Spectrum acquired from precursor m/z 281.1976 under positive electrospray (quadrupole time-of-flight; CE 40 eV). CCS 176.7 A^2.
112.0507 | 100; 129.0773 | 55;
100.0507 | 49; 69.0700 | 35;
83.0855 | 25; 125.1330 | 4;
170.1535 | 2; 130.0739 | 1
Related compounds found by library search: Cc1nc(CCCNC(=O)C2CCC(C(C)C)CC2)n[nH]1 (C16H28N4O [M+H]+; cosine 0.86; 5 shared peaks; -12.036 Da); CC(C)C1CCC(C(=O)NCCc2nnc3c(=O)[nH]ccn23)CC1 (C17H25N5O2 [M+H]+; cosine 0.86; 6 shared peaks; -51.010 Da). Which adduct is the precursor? [M+H]+. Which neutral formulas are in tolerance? C14H24N4O2 (+1.4 ppm), C11H25FN4O3 (-2.7 ppm), C9H25ClN8 (+4.5 ppm); 6 CHNOPSFCl formulas within 10 ppm. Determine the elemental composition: C14H24N4O2. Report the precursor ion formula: C14H25N4O2+. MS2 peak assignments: 129.0773 C4H9N4O+, 112.0507 C4H6N3O+, 100.0507 C3H6N3O+. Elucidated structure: n1[nH]c(=O)n(C)c1CNC(=O)C1CC(C)CC(C)(C)C1.
